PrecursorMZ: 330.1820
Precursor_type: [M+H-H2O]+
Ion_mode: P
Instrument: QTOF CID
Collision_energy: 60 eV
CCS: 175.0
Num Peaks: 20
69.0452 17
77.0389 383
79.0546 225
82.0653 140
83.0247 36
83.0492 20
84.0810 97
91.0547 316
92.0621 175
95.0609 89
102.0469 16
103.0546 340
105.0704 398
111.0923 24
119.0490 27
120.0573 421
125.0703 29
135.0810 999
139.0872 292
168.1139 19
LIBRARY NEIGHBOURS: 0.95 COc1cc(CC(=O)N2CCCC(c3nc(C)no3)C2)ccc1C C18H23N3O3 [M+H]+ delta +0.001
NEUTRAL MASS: 347.1845
FORMULA: C18H25N3O4
PRECURSOR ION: C18H24N3O3+
FRAGMENTS: 135.0810 C9H11O+; 120.0573 C6H6N3+; 105.0704 C8H9+
SMILES: CCOc1ccc(C2(CNC(=O)C3CNC(=O)N3)CCOCC2)cc1
